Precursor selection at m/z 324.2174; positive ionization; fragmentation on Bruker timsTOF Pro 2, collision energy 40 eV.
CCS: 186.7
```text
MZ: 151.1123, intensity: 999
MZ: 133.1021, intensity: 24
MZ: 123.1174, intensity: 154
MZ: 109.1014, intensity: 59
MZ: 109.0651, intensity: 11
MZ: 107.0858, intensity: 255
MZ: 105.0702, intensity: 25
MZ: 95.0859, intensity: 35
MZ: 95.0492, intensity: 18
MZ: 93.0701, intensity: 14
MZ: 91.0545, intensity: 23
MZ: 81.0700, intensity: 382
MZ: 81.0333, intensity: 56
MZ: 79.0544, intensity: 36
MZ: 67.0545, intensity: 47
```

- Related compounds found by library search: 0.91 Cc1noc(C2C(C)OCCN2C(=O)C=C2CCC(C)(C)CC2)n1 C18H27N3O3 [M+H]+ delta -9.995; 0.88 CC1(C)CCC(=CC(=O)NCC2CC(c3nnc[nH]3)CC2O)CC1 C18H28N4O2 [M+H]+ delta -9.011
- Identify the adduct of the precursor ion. [M+H]+
- What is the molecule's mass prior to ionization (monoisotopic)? 323.2097
- Formula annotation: C18H29NO4
- Unsaturation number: 5
- Exam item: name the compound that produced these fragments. 3-[2-(4,4-dimethylcyclohexylidene)acetamido]-2-(oxan-4-yl)propanoic acid
- In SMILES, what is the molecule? CC1(C)CCC(=CC(=O)NCC(C(=O)O)C2CCOCC2)CC1
